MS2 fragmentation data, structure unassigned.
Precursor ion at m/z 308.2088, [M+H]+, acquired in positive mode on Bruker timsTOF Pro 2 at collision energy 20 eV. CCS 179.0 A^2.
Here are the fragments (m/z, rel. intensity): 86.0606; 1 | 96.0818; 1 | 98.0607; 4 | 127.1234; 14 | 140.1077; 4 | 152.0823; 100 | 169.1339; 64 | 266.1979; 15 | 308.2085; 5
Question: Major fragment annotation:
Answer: 266.1979 C13H24N5O+, 169.1339 C9H17N2O+, 152.0823 C7H10N3O+, 140.1077 C8H14NO+, 127.1234 C7H15N2+
Question: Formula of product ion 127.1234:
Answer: C7H15N2+
Question: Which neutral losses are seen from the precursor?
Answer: C2H2O (ketene) to 266.1979
Question: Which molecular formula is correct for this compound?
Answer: C15H25N5O2
Question: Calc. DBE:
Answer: 6
Question: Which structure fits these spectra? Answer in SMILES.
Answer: c1(N2CCCC2)nnc(CN2CCN(C(C)=O)C(C)(C)C2)o1
Question: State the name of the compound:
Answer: 1-(2,2-dimethyl-4-{[5-(pyrrolidin-1-yl)-1,3,4-oxadiazol-2-yl]methyl}piperazin-1-yl)ethan-1-one
